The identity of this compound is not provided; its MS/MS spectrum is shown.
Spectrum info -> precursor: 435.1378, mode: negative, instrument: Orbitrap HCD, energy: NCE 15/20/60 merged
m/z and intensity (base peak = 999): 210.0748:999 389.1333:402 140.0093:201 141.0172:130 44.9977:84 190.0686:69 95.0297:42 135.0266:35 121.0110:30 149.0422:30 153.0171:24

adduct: [M+HCOO]-
formula: C20H23FN2O3S
name: N-(3,4-dimethoxyphenyl)-7-(2-fluorophenyl)-1,4-thiazepane-4-carboxamide
smiles: COc1ccc(NC(=O)N2CCSC(c3ccccc3F)CC2)cc1OC
